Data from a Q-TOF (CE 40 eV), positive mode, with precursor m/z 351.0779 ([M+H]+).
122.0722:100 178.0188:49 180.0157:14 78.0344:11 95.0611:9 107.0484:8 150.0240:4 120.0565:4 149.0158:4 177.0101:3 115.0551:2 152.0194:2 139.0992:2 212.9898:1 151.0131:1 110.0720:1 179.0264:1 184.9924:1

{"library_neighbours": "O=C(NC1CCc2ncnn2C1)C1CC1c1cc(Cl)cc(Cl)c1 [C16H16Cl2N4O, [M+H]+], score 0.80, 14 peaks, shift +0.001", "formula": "C16H16Cl2N4O", "precursor_ion": "C16H17Cl2N4O+", "fragments": "150.0240 C9H7Cl+; 149.0158 C9H6Cl+; 122.0722 C6H8N3+; 107.0484 C7H7O+; 78.0344 C5H4N+", "smiles": "[nH]1cnnc1C1(NC(=O)C2CC2c2ccc(Cl)c(Cl)c2)CCC1", "name": "2-(3,4-dichlorophenyl)-N-[1-(4H-1,2,4-triazol-3-yl)cyclobutyl]cyclopropane-1-carboxamide"}
